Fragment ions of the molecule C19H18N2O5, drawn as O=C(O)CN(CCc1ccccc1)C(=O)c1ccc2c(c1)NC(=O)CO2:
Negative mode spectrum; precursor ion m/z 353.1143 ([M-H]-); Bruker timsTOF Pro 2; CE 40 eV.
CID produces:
mass | abundance %
307.111 | 5
281.131 | 2
279.112 | 8
217.063 | 13
217.052 | 3
205.062 | 12
189.068 | 5
187.050 | 5
177.067 | 4
163.051 | 2
148.040 | 100
106.029 | 22
91.054 | 6
CCS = 192.9
